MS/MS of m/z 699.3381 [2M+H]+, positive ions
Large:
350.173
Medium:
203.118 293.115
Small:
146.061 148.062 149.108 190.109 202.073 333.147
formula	C18H19N7O
precursor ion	C36H39N14O2+
fragments	350.173 C18H20N7O+, 293.115 C15H13N6O+, 203.118 C12H15N2O+, 148.062 C6H6N5+
smiles	O=C1CC(CNc2nccn3cnnc23)C(c2cccnc2)N1C1CC1
instrument	Bruker timsTOF Pro 2
collision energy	40 eV
ccs	255.0
